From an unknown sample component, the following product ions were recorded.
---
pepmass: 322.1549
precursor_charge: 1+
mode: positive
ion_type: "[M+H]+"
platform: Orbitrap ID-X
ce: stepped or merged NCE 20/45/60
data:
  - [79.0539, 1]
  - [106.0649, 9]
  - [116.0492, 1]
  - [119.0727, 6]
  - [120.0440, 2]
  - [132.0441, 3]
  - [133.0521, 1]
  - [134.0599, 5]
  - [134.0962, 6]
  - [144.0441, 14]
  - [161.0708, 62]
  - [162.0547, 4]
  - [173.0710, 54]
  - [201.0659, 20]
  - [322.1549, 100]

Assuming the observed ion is [M+H]+, M is 322.1549 - 1.0073 = 321.1476 Da.
My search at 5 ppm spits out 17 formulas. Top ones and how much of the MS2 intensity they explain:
C19H19N3O2 -0.3 ppm, 100%
C10H21FN7O2P -0.7 ppm, 88%
C16H20FN3O3 -3.9 ppm, 100%
C12H16FN9O +4.5 ppm, 88%
Coverage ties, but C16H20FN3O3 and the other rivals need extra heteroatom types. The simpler C19H19N3O2 is right (-0.3 ppm; RDBE 12).
Fragments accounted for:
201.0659 C11H9N2O2+, loss of C8H11N
173.0710 C10H9N2O+, loss of C9H11NO
161.0708 C9H9N2O+, loss of C10H11NO
144.0441 C9H6NO+, loss of C10H14N2O
106.0649 C7H8N+, loss of C12H12N2O2
Substructure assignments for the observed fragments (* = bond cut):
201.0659 *C(=O)COc1nc(C)nc2ccccc12
173.0710 *COc1nc(C)nc2ccccc12
161.0708 *Oc1nc(C)nc2ccccc12
144.0441 *CC(=O)Nc1ccccc1C*
The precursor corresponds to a C19H19N3O2 species with structure CCc1ccccc1NC(=O)COc1nc(C)nc2ccccc12.
